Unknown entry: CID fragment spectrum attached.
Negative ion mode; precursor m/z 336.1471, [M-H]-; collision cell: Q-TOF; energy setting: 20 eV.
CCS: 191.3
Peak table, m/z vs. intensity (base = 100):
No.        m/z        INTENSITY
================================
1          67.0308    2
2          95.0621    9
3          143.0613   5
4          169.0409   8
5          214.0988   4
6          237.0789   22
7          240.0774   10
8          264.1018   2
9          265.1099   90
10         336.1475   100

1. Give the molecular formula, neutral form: C18H19N5O2
2. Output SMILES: CCNC(=O)c1cc(NC(=O)c2cnn(CC)c2)nc2ccccc12
